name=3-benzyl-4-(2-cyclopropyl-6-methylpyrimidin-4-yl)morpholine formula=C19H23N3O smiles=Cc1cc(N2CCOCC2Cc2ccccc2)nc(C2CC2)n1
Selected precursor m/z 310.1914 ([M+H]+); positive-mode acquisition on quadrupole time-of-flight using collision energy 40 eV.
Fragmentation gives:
174.1031 100
189.1266 95
310.1925 86
176.1188 49
188.1189 47
162.1157 27
117.0703 24
162.1033 19
218.1300 19
173.1081 16
147.0922 13
163.1116 11
192.1129 9
133.0763 9
